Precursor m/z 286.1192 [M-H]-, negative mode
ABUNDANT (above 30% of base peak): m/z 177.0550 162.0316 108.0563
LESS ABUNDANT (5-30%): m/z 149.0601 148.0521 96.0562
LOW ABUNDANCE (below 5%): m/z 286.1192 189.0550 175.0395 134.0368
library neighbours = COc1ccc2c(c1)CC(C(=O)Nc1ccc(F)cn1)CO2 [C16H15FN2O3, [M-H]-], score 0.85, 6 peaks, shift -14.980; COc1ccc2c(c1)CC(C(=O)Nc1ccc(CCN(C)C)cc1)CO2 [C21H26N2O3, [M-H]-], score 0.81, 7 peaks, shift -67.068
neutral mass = 287.1270
formula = C15H17N3O3
groups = amide, methoxy, benzene ring, pyrazole
smiles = COc1ccc2c(c1)CC(C(=O)Nc1cc(C)[nH]n1)CO2
instrument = Orbitrap ID-X
collision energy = NCE 30
